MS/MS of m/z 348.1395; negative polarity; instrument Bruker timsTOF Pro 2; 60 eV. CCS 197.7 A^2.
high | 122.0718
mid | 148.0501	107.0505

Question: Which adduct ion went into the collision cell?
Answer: [M-H]-
Question: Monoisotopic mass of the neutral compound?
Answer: 349.1460
Question: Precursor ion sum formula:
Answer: C17H22N3O3S-
Question: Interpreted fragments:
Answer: 148.0501 C7H6N3O-, 122.0718 C6H8N3-, 107.0505 C7H7O-
Question: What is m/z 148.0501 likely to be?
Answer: C7H6N3O-
Question: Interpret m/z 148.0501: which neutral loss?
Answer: C10H16O2S
Question: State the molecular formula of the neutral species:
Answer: C17H23N3O3S
Question: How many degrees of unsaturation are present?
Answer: 8
Question: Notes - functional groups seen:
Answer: amide; pyrazole
Question: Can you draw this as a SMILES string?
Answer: O=C(CC1C=CCC1)Nc1cc(C2CC2)nn1C1CCS(=O)(=O)C1
